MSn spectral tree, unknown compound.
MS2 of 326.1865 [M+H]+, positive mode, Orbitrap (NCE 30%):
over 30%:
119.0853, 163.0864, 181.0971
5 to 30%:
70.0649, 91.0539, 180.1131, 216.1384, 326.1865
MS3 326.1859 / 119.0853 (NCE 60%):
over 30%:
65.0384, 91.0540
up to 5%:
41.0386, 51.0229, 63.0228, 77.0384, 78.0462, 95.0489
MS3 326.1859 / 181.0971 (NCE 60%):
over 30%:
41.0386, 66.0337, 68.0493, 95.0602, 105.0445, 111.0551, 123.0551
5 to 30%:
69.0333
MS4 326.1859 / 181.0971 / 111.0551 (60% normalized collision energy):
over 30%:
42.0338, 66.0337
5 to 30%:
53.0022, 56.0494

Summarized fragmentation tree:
C19H24N3O2+, minus C10H13N3O2 gives C9H11+
Question: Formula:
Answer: C19H23N3O2
Question: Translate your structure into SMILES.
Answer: CCC(C(=O)N1CC(Cn2nc(C)ccc2=O)C1)c1ccccc1
